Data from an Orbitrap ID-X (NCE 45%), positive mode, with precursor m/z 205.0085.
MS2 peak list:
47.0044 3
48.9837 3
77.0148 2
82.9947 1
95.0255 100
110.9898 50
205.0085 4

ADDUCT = [M+H]+
FORMULA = C7H9O3PS
SMILES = CP(C)(=O)c1ccc(C(=O)O)s1
